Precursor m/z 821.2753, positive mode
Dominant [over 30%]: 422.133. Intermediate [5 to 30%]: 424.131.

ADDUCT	[2M+Na]+
FORMULA	C18H23F2N3O3S
INSTRUMENT	Bruker timsTOF Pro 2
COLLISION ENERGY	40 eV
CCS	278.9
